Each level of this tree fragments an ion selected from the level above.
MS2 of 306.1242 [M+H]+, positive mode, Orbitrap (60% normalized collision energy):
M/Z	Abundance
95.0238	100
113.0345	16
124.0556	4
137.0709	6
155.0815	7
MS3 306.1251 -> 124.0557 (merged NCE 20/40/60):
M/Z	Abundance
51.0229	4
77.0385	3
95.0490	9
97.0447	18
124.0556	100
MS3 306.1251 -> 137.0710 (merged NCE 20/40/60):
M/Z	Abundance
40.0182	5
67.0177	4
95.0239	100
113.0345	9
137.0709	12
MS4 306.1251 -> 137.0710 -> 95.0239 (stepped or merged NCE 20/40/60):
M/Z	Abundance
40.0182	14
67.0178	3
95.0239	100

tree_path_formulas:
C15H17FN3O3+ -(C8H10N2O3)-> C7H7FN+
C15H17FN3O3+ -(C8H8FNO2)-> C7H9N2O+ -(C3H6)-> C4H3N2O+
{"formula": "C15H16FN3O3", "smiles": "n1(C(C)C)ccc(C(=O)NC(C(=O)O)c2ccccc2F)n1"}
